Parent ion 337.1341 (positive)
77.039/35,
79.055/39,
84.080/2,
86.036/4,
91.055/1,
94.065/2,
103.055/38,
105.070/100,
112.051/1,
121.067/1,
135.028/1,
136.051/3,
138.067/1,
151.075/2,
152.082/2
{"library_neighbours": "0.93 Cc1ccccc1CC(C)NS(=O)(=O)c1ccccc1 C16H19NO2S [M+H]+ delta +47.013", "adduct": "[M+H]+", "formula": "C15H20N4O3S", "fragments": "105.070 C8H9+, 103.055 C8H7+, 86.036 C2H4N3O+, 79.055 C6H7+, 77.039 C6H5+", "groups": "sulfonamide, benzene ring, piperidine", "smiles": "CCc1ccccc1S(=O)(=O)N1CCCCC1c1nc(=O)[nH][nH]1", "instrument": "Bruker timsTOF Pro 2", "collision_energy": "60 eV", "ccs": "176.7"}
